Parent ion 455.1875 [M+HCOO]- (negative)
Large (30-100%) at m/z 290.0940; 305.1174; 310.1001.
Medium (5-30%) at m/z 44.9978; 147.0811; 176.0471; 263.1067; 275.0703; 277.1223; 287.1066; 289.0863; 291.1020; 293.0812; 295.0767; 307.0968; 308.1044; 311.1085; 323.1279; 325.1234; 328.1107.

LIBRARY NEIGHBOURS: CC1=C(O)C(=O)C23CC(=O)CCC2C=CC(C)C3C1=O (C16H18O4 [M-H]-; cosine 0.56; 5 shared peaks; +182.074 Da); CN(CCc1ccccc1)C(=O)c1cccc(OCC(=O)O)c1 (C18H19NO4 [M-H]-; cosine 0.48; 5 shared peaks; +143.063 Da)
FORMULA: C22H28F2O5
FRAGMENTS: 311.1085 C19H16FO3-, 147.0811 C10H11O-
CLASS: Steroids and steroid derivatives / Hydroxysteroids
SMILES: CC1CC2C3CC(F)C4=CC(=O)C=CC4(C)C3(F)C(O)CC2(C)C1(O)C(=O)CO
INSTRUMENT: Orbitrap ID-X
COLLISION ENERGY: 60% (normalized)
